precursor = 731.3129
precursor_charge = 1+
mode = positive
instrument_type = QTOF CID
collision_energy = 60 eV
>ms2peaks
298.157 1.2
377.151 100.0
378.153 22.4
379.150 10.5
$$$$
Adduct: [2M+Na]+
Formula: C17H26N2O4S
